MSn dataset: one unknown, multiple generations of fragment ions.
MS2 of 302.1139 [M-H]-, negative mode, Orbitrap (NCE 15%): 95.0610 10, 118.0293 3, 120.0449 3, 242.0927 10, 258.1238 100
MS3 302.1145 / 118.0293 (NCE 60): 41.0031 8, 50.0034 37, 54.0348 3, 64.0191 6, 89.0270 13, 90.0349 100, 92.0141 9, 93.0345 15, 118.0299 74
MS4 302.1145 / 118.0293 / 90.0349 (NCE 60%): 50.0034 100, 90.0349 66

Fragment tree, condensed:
C15H16N3O4-, minus C8H12N2O3 gives C7H4NO-, minus CO gives C6H4N-
FORMULA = C15H17N3O4
SMILES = COc1ccc(C(NC(=O)c2cc(C)nn2C)C(=O)O)cc1
